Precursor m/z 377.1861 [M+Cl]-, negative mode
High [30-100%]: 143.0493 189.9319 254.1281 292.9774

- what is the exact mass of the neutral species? 342.2168
- Possible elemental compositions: C18H26N6O (-0.3 ppm), C10H30N8O3S (+1.6 ppm), C23H28F2 (+2.3 ppm), C17H30F4O2 (-4.4 ppm); 12 CHNOPSFCl formulas within 5 ppm
- From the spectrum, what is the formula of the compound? C18H26N6O
- Can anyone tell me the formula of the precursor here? C18H26ClN6O-
- Molecular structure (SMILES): CCC(CC)C(=O)NCCNc1ccc(Nc2cccc(C)n2)nn1
- Instrument: Orbitrap ID-X
- Energy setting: 20% (normalized)
